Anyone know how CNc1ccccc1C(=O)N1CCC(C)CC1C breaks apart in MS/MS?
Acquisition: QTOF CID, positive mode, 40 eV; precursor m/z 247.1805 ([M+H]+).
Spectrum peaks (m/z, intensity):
high: [91.055 [C7H7+]	106.066 [C7H8N+]	116.050 [C8H6N+]	134.060 [C8H8NO+]]
mid: [77.039 [C6H5+]	79.055 [C6H7+]	132.045 [C8H6NO+]]
low: [105.034 [C7H5O+]]
